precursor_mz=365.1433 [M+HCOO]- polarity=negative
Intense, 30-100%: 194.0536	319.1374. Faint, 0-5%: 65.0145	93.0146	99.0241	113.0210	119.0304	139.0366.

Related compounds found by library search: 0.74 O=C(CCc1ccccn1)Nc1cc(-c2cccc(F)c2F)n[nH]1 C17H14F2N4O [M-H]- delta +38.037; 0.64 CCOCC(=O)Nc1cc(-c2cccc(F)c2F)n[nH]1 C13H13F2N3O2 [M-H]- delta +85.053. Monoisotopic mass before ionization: 320.1449. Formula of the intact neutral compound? C16H18F2N4O. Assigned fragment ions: 319.1374 C16H17F2N4O-; 194.0536 C9H6F2N3-. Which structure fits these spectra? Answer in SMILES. O=C(CCC1CCNC1)Nc1cc(-c2cc(F)cc(F)c2)[nH]n1. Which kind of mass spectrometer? Orbitrap ID-X, MSn scans merged into one pseudo-MS2. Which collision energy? NCE 15/20/40/60 merged.
